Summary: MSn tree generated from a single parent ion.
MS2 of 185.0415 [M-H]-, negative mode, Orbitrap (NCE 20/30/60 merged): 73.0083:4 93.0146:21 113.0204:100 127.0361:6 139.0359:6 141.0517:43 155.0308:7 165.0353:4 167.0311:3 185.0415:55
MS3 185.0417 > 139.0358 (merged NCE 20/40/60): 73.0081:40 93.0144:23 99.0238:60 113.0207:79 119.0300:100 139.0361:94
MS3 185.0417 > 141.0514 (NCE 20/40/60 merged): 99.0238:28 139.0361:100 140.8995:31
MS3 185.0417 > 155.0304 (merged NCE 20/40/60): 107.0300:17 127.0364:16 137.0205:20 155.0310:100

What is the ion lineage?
C9H7F2O2- -(CH2O2)-> C8H5F2-
C9H7F2O2- -(CO2)-> C8H7F2-
C9H7F2O2- -(CH2O)-> C8H5F2O-
What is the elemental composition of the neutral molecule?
C9H8F2O2
Can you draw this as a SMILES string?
O=C(O)CCc1ccc(F)c(F)c1
Compound:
3,4-Difluorohydrocinnamic acid
